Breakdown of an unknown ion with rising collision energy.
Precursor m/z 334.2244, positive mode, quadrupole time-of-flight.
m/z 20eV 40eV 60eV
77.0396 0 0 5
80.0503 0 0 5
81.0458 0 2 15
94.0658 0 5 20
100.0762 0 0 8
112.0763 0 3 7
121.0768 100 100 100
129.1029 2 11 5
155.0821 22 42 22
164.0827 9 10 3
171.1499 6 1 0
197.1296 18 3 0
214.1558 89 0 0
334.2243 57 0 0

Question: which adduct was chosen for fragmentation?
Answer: [M+H]+
Question: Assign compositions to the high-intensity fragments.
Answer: 214.1558 C10H20N3O2+; 197.1296 C10H17N2O2+; 164.0827 C8H10N3O+; 155.0821 C7H11N2O2+; 129.1029 C6H13N2O+; 121.0768 C7H9N2+; 94.0658 C6H8N+; 81.0458 C4H5N2+
Question: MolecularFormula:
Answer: C17H27N5O2
Question: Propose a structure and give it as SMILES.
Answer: CC1CC(N2CCOCC2)CN1C(=O)NC1CCCn2nccc21
Question: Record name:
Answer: 2-methyl-4-(morpholin-4-yl)-N-{4H,5H,6H,7H-pyrazolo[1,5-a]pyridin-4-yl}pyrrolidine-1-carboxamide
